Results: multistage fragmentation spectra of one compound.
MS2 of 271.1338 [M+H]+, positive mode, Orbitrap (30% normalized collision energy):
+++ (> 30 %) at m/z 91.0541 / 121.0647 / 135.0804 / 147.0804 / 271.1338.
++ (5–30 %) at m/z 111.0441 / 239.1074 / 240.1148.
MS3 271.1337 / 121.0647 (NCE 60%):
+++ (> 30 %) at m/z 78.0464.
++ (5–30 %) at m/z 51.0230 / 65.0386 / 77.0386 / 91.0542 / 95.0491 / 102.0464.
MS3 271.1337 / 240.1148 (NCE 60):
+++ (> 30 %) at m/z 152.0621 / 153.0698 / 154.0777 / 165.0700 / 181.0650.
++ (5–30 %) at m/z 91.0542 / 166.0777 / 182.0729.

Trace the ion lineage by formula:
C17H19O3+, minus C9H10O2 gives C8H9O+
C17H19O3+, minus CH3O gives C16H16O2+
Write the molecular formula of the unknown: C17H18O3
Annotation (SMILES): COc1ccc(C=Cc2cc(OC)cc(OC)c2)cc1
